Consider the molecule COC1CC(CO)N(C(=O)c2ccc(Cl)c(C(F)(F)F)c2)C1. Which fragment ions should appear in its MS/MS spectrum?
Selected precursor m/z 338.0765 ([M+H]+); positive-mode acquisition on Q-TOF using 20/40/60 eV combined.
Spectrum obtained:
    206.983, 100
    178.988, 66
    320.067, 49
    338.077, 32
    288.040, 4
    114.092, 4
    144.019, 3
    82.066, 2
